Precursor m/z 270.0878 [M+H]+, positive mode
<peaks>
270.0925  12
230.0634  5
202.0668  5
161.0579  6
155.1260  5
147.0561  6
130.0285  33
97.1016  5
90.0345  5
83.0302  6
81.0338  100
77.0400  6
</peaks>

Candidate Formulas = C14H11N3O3 (+1.8 ppm), C12H8FN7 (-7.4 ppm), C14H11F4N (-8.3 ppm), C9H17FNO5P (-8.6 ppm), C8H16ClN3O5 (+9.9 ppm); 26 CHNOPSFCl formulas within 10 ppm
Formula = C14H11N3O3
Fragments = 147.0561 C8H7N2O+, 130.0285 C8H4NO+, 81.0338 C5H5O+, 77.0400 C6H5+
Diagnostic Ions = 77.0400 = phenyl
Groups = amide, benzene ring, furan
Smiles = C(=O)(NCc1ccco1)c1n[nH]c(=O)c2ccccc12
Name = N-[(furan-2-yl)methyl]-4-oxo-3,4-dihydrophthalazine-1-carboxamide
Instrument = Bruker timsTOF Pro 2
Collision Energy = stepped 20/40/60 eV
Ccs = 163.6
